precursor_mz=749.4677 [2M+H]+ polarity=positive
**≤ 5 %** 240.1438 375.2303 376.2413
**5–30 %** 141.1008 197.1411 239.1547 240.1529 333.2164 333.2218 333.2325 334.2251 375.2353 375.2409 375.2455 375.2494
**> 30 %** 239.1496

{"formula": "C20H30N4O3", "smiles": "CCc1nc(CN(C(C)=O)C2CCN(C(=O)CC3CC4CCC3C4)C2)no1", "instrument": "Bruker timsTOF Pro 2", "collision_energy": "60 eV"}
